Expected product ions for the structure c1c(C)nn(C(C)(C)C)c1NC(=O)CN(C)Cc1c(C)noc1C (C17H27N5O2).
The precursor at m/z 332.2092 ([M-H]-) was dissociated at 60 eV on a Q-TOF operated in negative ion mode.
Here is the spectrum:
{"mass_to_charge": [96.057, 122.036, 167.094],
 "h": [100, 18, 19],
 "label": ["C4H6N3-", "C5H4N3O-", "C7H11N4O-"]}
CCS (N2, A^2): 188.5
